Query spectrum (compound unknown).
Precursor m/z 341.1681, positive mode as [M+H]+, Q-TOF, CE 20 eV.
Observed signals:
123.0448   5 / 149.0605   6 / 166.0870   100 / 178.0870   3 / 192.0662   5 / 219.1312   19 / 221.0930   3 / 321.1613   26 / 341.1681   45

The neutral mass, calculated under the [M+H]+ assumption, is 341.1681 - 1.0073 = 340.1608 Da.
Mass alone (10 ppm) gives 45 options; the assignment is C17H22F2N2O3, error +2.9 ppm, RDBE 7.
The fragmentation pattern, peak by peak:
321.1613 C17H22FN2O3+, loss of hydrogen fluoride (FH)
221.0930 C11H13N2O3+, loss of C6H10F2
219.1312 C10H17F2N2O+, loss of C7H6O2
192.0662 C10H10NO3+, loss of C7H13F2N
These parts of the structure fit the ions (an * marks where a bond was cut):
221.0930 *CNC(=O)N1CCOc2cc(O)ccc2C1
192.0662 *C(=O)N1CCOc2cc(O)ccc2C1
Matched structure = N-[(2,2-difluorocyclohexyl)methyl]-8-hydroxy-2,3,4,5-tetrahydro-1,4-benzoxazepine-4-carboxamide, C17H22F2N2O3, O=C(NCC1CCCCC1(F)F)N1CCOc2cc(O)ccc2C1
